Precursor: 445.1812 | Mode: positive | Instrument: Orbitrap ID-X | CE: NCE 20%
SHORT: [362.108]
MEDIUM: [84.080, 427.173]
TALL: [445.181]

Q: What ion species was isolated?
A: [M+H]+
Q: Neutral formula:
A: C25H30Cl2N2O
Q: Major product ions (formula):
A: 84.080 C5H10N+
Q: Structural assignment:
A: OC(c1cc(C23CC4CC(CC(C4)C2)C3)nc2c(Cl)cc(Cl)cc12)C1CCCCN1
